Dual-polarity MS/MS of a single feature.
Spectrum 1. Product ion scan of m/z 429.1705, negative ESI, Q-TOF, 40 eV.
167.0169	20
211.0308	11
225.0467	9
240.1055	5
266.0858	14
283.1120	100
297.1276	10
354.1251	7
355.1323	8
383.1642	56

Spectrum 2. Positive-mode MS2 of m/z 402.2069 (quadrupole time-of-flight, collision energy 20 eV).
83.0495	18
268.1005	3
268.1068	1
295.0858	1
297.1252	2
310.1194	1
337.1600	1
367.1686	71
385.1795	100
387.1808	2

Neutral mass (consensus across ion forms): 384.1723 from 429.1705 as [M+HCOO]-, 384.1731 from 402.2069 as [M+NH4]+
{"formula": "C18H28N2O5S", "fragments": "from the [M+NH4]+ precursor, 385.1795 C18H29N2O5S+, 367.1686 C18H27N2O4S+, 83.0495 C5H7O+", "smiles": "O=C(CCc1ccc(S(=O)(=O)N(CC)CC)cc1)NCC1(O)CCOC1"}
